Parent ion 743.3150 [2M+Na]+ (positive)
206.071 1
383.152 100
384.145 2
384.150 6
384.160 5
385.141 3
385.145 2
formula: C18H24N4O2S
instrument: Bruker timsTOF Pro 2
collision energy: 40 eV
ccs: 265.7
